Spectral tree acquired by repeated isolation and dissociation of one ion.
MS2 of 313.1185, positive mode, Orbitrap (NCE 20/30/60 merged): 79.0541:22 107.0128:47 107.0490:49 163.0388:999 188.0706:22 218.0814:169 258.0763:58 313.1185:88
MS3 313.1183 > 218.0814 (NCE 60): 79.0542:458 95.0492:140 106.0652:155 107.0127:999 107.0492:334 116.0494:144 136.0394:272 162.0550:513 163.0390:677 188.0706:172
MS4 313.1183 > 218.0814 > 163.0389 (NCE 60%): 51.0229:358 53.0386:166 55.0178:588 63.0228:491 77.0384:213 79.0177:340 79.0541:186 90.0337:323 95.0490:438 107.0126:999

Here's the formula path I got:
C17H17N2O4+ -(C5H5NO)-> C12H12NO3+ -(C3H5N)-> C9H7O3+
1. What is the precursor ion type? [M+H]+
2. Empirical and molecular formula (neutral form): C17H16N2O4
3. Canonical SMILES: O=C(c1cccc2c1OCCO2)N1CC(Oc2ccncc2)C1
